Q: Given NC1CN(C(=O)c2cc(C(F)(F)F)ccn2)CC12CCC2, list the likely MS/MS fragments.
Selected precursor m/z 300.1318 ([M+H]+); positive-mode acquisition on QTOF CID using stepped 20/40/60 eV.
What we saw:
**abundant (above 30% of base peak)** 146.022, 300.132
**less abundant (5-30%)** 77.039, 81.070, 93.070, 110.097, 174.017, 283.105
CCS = 168.2
